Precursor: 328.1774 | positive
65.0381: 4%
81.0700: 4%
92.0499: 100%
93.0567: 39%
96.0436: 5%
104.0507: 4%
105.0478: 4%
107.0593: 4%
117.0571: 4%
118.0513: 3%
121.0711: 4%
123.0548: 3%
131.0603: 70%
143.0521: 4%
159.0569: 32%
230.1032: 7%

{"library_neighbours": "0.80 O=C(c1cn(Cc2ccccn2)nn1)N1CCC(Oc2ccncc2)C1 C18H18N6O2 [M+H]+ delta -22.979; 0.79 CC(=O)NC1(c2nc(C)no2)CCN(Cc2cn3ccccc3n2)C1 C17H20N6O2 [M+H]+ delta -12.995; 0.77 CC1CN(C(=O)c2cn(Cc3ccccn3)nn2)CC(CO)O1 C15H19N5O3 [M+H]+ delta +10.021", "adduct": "[M+H]+", "formula": "C17H21N5O2", "precursor_ion": "C17H22N5O2+", "smiles": "CC1(C2CC2)COCCN1C(=O)c1cn(Cc2ccccn2)nn1", "name": "3-cyclopropyl-3-methyl-4-{1-[(pyridin-2-yl)methyl]-1H-1,2,3-triazole-4-carbonyl}morpholine", "instrument": "Bruker timsTOF Pro 2", "collision_energy": "40 eV", "ccs": "171.1"}
